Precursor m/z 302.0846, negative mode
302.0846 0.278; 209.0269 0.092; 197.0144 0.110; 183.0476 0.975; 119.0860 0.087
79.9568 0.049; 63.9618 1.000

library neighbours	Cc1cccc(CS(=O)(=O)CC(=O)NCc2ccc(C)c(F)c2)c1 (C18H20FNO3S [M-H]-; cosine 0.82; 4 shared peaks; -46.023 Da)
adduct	[M-H]-
neutral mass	303.0929
formula	C16H17NO3S
smiles	c1(C)ccc(CS(=O)(=O)CC(=O)Nc2ccccc2)cc1
instrument	Orbitrap ID-X
collision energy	NCE 20%
